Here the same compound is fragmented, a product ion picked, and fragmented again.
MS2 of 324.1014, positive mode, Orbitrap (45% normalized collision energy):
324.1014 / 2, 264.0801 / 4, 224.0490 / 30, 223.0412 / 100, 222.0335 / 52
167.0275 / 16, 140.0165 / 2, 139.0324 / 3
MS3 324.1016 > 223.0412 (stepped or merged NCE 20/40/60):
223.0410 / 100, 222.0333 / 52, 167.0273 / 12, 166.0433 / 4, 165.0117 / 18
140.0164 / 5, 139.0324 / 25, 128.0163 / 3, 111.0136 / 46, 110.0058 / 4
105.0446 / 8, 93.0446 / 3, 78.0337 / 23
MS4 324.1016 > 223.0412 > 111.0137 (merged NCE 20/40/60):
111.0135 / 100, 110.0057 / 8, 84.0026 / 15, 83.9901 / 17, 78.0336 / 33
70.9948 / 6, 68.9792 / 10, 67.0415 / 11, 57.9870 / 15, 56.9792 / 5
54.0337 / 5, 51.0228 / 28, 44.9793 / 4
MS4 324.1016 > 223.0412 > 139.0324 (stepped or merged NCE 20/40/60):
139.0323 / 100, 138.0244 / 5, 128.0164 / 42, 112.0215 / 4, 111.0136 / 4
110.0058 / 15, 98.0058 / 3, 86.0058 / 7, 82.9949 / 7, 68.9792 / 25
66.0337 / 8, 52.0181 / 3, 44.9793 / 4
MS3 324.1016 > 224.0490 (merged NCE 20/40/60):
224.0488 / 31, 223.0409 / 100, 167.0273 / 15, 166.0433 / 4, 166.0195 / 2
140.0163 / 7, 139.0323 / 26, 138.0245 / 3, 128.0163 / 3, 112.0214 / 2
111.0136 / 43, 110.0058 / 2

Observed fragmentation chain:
C14H18N3O4S+ -(C5H8O2)-> C9H10N3O2S+
Q: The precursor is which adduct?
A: [M+H]+
Q: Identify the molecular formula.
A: C14H17N3O4S
Q: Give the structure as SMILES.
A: CCC(Sc1ccnc2c1c(=O)n(C)c(=O)n2C)C(=O)OC
